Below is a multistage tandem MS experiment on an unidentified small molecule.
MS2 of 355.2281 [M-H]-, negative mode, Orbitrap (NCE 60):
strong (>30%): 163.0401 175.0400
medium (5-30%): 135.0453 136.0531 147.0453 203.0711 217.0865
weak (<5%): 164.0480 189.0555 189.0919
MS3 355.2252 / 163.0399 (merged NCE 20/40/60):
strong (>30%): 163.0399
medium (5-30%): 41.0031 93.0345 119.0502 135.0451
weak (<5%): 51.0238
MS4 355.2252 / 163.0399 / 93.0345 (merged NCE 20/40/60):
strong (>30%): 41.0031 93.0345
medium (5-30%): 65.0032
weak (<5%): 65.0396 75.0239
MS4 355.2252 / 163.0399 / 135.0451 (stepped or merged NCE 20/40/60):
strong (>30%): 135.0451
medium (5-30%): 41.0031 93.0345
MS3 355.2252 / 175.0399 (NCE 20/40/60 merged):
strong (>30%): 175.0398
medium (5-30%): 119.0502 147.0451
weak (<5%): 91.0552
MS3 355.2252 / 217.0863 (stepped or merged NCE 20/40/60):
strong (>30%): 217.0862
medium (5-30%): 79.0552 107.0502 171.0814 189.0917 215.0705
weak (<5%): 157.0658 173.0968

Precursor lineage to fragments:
C23H31O3-, minus C14H24 gives C9H7O3-, minus C3H2O2 gives C6H5O-
C23H31O3-, minus C14H24 gives C9H7O3-, minus CO gives C8H7O2-
C23H31O3-, minus C10H18 gives C13H13O3-
Formula: C23H32O3
Class: Prenol lipids / Sesquiterpenoids
Name: Ilicicolin B
Smiles: CC(C)=CCCC(C)=CCCC(C)=CCc1c(O)cc(C)c(C=O)c1O
